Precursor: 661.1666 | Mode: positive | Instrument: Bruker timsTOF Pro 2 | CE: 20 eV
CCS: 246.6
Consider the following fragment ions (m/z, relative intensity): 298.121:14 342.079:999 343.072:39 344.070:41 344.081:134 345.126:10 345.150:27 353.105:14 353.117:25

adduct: [2M+Na]+
neutral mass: 319.0878
formula: C16H17NO4S
